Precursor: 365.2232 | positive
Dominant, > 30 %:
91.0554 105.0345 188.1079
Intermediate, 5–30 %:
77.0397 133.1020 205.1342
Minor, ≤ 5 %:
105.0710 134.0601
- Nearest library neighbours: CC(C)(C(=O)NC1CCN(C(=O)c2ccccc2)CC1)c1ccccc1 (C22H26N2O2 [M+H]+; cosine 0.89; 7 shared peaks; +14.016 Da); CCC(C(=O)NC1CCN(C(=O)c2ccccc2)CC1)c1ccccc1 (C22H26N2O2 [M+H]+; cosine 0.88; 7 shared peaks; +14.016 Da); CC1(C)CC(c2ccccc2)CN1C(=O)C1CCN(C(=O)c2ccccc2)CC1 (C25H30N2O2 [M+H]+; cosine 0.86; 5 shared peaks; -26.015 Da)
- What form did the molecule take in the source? [M+H]+
- So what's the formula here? C23H28N2O2
- For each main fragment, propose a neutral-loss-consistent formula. 188.1079 C12H14NO+, 133.1020 C10H13+, 105.0345 C7H5O+, 91.0554 C7H7+, 77.0397 C6H5+
- Which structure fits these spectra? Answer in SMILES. CC(C)C(C(=O)NC1CCN(C(=O)c2ccccc2)CC1)c1ccccc1
- Instrument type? Bruker timsTOF Pro 2
- CE: 40 eV
- Collision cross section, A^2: 191.2
